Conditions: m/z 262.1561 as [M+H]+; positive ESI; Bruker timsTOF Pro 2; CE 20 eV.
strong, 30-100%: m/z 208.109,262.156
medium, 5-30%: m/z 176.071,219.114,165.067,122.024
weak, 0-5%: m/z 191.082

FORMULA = C14H19N3O2
SMILES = O=C(c1ccnc(OC2CCC2)c1)N1CCNCC1
